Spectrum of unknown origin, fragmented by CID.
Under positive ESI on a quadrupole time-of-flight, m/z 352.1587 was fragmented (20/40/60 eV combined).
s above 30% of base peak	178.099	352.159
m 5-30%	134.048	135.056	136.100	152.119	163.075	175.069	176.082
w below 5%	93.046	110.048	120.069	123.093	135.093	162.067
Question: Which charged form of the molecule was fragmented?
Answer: [M+H]+
Question: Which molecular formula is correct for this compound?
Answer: C16H19F2N5O2
Question: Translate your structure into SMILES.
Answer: CN(C)c1cc(CNC(=O)Nc2cccc(OCC(F)F)n2)ccn1
Question: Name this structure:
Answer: 1-[6-(2,2-difluoroethoxy)pyridin-2-yl]-3-{[2-(dimethylamino)pyridin-4-yl]methyl}urea
